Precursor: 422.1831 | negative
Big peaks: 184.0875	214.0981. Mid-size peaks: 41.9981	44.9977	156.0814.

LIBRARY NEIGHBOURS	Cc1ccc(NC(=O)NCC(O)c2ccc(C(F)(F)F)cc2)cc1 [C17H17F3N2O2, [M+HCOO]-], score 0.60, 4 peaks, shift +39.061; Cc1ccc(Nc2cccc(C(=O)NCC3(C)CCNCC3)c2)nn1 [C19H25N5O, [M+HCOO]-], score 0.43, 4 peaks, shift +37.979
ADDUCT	[M+HCOO]-
NEUTRAL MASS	377.1852
FORMULA	C21H23N5O2
PRECURSOR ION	C22H24N5O4-
GROUPS	urea, benzene ring, pyridine, pyrazole
SMILES	Cc1cnccc1CCNC(=O)Nc1cccc(-c2n[nH]c3c2COCC3)c1
INSTRUMENT	Orbitrap ID-X
COLLISION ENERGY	NCE 60
